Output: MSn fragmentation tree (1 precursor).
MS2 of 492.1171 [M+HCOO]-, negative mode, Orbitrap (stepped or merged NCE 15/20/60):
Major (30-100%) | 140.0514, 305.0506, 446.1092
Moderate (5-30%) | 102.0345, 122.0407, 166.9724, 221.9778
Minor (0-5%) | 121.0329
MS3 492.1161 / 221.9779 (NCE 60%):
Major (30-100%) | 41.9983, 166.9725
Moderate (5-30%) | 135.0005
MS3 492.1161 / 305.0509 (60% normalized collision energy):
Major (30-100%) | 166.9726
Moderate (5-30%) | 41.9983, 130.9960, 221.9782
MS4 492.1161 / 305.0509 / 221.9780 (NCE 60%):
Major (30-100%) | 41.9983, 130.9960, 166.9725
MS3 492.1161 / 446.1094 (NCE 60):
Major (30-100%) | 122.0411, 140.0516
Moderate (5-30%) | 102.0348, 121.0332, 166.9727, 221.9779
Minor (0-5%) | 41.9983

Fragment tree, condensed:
C23H24ClFN3O4S-, minus CH2O2 gives C22H22ClFN3O2S-
1. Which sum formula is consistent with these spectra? C22H23ClFN3O2S
2. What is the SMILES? CC(C)(C)c1nc(-c2cccc(Cl)c2)c(CNC(=O)Nc2ccc(CO)c(F)c2)s1
